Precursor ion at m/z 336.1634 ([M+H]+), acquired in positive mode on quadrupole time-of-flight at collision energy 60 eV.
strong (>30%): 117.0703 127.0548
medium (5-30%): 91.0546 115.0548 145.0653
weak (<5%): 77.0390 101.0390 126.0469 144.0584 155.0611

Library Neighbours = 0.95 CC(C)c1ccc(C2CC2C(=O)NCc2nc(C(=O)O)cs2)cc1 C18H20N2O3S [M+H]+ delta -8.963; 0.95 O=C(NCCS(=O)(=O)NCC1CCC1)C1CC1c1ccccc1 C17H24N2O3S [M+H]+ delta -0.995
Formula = C18H25NO3S
Fragments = 145.0653 C10H9O+; 127.0548 C10H7+; 117.0703 C9H9+; 115.0548 C9H7+; 91.0546 C7H7+
Smiles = CC(C)c1ccc(C2CC2C(=O)NCC2CCS(=O)(=O)C2)cc1
